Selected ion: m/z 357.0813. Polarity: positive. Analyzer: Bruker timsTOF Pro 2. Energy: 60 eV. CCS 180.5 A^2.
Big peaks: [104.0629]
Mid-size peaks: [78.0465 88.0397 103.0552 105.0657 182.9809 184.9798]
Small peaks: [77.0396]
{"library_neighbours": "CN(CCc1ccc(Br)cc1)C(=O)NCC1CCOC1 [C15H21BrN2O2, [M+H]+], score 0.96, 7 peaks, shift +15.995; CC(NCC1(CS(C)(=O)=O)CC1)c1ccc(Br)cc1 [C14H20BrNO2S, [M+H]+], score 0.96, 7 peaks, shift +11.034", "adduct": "[M+H]+", "formula": "C15H21BrN2O3", "precursor_ion": "C15H22BrN2O3+", "smiles": "CC(NC(=O)CN(CC(=O)O)C(C)C)c1ccc(Br)cc1", "name": "2-[({[1-(4-bromophenyl)ethyl]carbamoyl}methyl)(propan-2-yl)amino]acetic acid"}
